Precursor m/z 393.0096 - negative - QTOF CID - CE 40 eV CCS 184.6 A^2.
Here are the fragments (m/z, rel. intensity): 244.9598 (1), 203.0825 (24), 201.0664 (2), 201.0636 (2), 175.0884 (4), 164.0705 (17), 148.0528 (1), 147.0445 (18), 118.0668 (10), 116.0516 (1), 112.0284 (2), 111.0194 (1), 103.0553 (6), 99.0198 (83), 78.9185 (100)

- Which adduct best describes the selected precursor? [M-H]-
- Empirical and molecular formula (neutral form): C16H15BrN2O5
- Structure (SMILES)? O=C(CNC(=O)c1ccc(Br)o1)NC(Cc1ccccc1)C(=O)O
